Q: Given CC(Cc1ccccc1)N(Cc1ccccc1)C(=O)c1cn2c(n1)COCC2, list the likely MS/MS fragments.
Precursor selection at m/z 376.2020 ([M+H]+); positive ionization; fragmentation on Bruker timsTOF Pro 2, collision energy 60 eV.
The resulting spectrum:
Peak: 91.0548 / 100 "C7H7+"; Peak: 107.0246 / 18 "C5H3N2O+"; Peak: 107.0609 / 4 "C6H7N2+"; Peak: 137.0716 / 6 "C7H9N2O+"; Peak: 151.0508 / 38 "C7H7N2O2+"; Peak: 215.1183 / 2
Collision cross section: 189.2
